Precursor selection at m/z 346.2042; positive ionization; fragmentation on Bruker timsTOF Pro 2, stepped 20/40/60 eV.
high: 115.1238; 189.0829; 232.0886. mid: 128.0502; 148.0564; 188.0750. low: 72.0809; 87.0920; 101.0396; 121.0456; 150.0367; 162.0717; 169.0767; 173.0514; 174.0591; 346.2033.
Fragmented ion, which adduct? [M+H]+
Exact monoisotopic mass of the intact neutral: 345.1965
Precursor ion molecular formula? C18H25FN5O+
Top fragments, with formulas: 232.0886 C12H11FN3O+, 189.0829 C11H10FN2+, 115.1238 C6H15N2+
Give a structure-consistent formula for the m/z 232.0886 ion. C12H11FN3O+
Identify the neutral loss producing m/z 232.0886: C6H14N2
What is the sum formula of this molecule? C18H24FN5O
Rings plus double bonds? 9
Which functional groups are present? tertiary amine; urea; benzene ring; imidazole; aryl fluoride
Structure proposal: CN1CCCN(C(=O)NC(c2ccc(F)cc2)c2nccn2C)CC1
